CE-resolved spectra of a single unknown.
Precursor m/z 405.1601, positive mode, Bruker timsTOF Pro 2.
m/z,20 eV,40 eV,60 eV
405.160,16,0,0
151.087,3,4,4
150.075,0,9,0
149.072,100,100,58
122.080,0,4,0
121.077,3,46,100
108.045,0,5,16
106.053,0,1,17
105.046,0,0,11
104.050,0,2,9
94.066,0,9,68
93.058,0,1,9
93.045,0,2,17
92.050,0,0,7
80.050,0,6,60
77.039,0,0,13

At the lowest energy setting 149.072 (C8H9N2O+) is the base peak; at the highest, 121.077 (C7H9N2+) is.
ADDUCT	[M+H]+
FORMULA	C19H24N4O4S
NAME	1-(3-cyclopropyl-1-methyl-1H-pyrazole-4-carbonyl)-4-(4-methoxybenzenesulfonyl)piperazine
SMILES	C1CN(S(=O)(=O)c2ccc(OC)cc2)CCN1C(=O)c1cn(C)nc1C1CC1
